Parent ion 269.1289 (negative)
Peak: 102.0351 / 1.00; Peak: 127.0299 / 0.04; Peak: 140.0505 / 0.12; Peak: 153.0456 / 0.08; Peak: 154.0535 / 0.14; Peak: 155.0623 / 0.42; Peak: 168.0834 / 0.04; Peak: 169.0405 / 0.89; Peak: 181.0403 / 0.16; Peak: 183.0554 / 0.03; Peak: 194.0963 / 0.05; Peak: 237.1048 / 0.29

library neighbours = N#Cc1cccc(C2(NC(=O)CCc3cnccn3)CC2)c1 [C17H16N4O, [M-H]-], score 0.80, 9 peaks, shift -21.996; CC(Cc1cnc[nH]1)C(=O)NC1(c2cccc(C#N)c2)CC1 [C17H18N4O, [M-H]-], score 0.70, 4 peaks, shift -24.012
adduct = [M-H]-
formula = C16H18N2O2
smiles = N#Cc1cccc(C2(NC(=O)CCC3CCO3)CC2)c1
name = N-[1-(3-cyanophenyl)cyclopropyl]-3-(oxetan-2-yl)propanamide
instrument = Bruker timsTOF Pro 2
collision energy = 40 eV
ccs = 167.0
